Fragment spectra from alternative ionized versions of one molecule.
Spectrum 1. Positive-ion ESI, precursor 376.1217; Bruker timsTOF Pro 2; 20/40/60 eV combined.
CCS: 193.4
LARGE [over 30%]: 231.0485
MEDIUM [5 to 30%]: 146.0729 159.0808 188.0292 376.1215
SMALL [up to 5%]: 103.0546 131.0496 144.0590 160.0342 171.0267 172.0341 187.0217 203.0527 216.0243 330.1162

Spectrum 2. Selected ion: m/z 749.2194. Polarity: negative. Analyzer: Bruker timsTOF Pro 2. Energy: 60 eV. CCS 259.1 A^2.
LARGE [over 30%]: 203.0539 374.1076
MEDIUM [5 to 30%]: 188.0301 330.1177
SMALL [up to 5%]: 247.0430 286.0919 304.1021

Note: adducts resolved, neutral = 375.1144 from 376.1217 as [M+H]+, 375.1133 from 749.2194 as [2M-H]-.
1. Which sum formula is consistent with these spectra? C19H21NO5S
2. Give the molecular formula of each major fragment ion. from the [M+H]+ precursor, 231.0485 C13H11O2S+; 203.0527 C12H11OS+; 188.0292 C11H8OS+
3. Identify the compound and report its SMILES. COc1ccc(-c2cc(C(=O)N3CC(C)OC(C(=O)O)C3)sc2C)cc1
